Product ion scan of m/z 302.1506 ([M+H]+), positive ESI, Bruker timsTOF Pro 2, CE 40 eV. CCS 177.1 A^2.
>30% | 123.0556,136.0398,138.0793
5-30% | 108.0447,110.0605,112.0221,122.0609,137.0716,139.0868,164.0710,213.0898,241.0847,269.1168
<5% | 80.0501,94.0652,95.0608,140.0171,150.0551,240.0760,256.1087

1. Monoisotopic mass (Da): 301.1426
2. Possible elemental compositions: C16H19N3O3 (+2.3 ppm), C15H24ClNO3 (-3.8 ppm), C11H25FNO5P (-7.0 ppm), C16H22ClF2N (+8.1 ppm), C11H17F2N7O (-9.8 ppm); 30 CHNOPSFCl formulas within 10 ppm
3. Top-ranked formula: C16H19N3O3
4. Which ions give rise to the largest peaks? 138.0793 C7H10N2O+, 136.0398 C7H6NO2+, 123.0556 C6H7N2O+
5. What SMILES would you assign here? CCOc1nc(C)ccc1C(=O)NCc1ccnc(OC)c1
